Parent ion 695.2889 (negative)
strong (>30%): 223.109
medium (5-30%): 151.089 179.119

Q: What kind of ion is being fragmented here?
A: [2M-H]-
Q: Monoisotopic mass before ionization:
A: 348.1485
Q: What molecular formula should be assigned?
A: C18H21FN2O4
Q: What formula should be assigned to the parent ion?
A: C36H41F2N4O8-
Q: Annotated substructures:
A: carboxylic acid; amide; tertiary amine; benzene ring; pyrrolidine; aryl fluoride
Q: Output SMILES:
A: O=C(O)C1CCC(C(=O)N2CCOc3ccc(F)cc3C2)N1C1CC1
Q: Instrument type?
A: Bruker timsTOF Pro 2
Q: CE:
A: 60 eV
Q: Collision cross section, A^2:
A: 257.9
